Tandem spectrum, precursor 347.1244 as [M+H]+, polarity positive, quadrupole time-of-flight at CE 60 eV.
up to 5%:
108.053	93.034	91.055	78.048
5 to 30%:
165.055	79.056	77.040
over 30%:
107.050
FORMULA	C17H18N2O6
SMILES	O=C(O)COc1cccc(CNC(=O)c2ncoc2C2CCCO2)c1
